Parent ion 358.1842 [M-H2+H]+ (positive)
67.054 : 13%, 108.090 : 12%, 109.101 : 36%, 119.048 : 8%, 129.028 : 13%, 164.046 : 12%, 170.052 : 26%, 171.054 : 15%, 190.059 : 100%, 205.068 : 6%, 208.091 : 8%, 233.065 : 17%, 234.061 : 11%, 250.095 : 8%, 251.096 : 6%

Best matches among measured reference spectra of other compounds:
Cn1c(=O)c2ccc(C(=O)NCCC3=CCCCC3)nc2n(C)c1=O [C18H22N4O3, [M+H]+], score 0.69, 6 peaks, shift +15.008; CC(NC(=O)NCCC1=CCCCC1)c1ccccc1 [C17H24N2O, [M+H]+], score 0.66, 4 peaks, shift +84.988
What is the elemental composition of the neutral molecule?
C16H24F3N5O
Formula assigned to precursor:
C16H23F3N5O+
Main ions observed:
233.065 C8H8F3N4O+, 205.068 C7H8F3N4+, 190.059 C7H7F3N3+, 170.052 C7H6F2N3+, 119.048 C8H7O+, 109.101 C8H13+, 67.054 C5H7+
What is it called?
4,4-dimethyl-N-(2-{[4-(trifluoromethyl)pyrimidin-2-yl]amino}ethyl)azepane-1-carboxamide
Assigned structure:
C1CCC(C)(C)CCN1C(=O)NCCNc1nccc(C(F)(F)F)n1
MS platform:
Bruker timsTOF Pro 2
CE:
20/40/60 eV combined
Collision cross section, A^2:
190.1
